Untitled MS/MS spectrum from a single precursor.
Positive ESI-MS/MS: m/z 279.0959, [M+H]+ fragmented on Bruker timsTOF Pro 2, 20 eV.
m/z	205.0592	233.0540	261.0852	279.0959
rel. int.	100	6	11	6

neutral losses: H2O (water) to 261.0852; C2H6O (ethanol) to 233.0540; C3H6O2 (C3H6O2 (methyl acetate or propionic acid)) to 205.0592
formula: C11H13F3N2O3
rdbe: 5
smiles: CCOCC(=O)Nc1cccn(CC(F)(F)F)c1=O
name: 2-ethoxy-N-[2-oxo-1-(2,2,2-trifluoroethyl)-1,2-dihydropyridin-3-yl]acetamide
